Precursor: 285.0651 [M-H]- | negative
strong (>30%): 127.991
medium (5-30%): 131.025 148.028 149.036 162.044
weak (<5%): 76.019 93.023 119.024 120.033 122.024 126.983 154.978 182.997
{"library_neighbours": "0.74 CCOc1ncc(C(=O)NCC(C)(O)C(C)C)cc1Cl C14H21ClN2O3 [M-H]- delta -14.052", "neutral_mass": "286.0720", "formula": "C12H15ClN2O4", "precursor_ion": "C12H14ClN2O4-", "fragments": "182.997 C7H4ClN2O2-; 162.044 C8H6N2O2-; 149.036 C7H5N2O2-; 148.028 C7H4N2O2-; 131.025 C7H3N2O-; 127.991 C5H3ClNO-; 126.983 C5H2ClNO-", "rdbe": "6", "smiles": "CC(C)COc1ncc(C(=O)NCC(=O)O)cc1Cl", "instrument": "Bruker timsTOF Pro 2", "collision_energy": "40 eV", "ccs": "176.1"}
